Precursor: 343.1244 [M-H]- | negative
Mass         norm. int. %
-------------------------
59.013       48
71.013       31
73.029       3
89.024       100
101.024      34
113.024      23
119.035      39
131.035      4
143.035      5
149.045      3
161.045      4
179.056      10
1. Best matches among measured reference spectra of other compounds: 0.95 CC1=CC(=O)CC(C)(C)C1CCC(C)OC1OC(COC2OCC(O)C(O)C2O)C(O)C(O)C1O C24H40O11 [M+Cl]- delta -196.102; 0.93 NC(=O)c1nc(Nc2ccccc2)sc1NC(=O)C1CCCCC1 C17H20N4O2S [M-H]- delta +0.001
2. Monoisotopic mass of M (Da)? 344.1319
3. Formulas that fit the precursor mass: C12H24O11 (-0.5 ppm), C12H15F3N8O (-1.2 ppm), C14H18F6N2O (-1.9 ppm); 35 CHNOPSFCl formulas within 5 ppm
4. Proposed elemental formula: C12H24O11
5. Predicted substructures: alcohol; glycoside
6. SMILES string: OCC(O)C(O)C(OC1OC(CO)C(O)C(O)C1O)C(O)CO
7. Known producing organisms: Helianthus annuus
8. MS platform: Orbitrap ID-X
9. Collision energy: 30% (normalized)
